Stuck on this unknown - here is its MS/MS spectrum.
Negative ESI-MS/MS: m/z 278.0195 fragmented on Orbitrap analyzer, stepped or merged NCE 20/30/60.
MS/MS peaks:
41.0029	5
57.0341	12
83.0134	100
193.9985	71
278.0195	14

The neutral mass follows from [M-H]- as 278.0195 + 1.0073 = 279.0268 Da.
Mass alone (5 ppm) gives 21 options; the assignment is C11H9ClF3NO2, error -2.2 ppm, RDBE 6.
Major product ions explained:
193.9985 C7H4ClF3N-, loss of C4H4O2
83.0134 C4H3O2-, loss of C7H5ClF3N
57.0341 C3H5O-, loss of C8H3ClF3NO
41.0029 C2HO-, loss of C9H7ClF3NO
These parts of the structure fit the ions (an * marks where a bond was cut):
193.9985 *Nc1ccc(Cl)c(C(F)(F)F)c1
83.0134 *C(=O)CC(C)=O
57.0341 *CC(C)=O
To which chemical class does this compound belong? Benzenoids > Benzene and substituted derivatives > Trifluoromethylbenzenes
Output: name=Fasentin; formula=C11H9ClF3NO2; smiles=CC(=O)CC(=O)Nc1ccc(Cl)c(C(F)(F)F)c1
